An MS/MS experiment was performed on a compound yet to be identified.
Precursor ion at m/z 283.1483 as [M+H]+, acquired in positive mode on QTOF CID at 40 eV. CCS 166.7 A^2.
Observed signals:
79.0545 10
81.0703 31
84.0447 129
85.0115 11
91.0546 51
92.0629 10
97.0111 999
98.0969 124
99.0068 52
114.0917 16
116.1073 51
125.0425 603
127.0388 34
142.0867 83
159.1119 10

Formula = C14H22N2O2S
Smiles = CCC(NC(=O)N1CC(C)OC(C)C1)c1cccs1
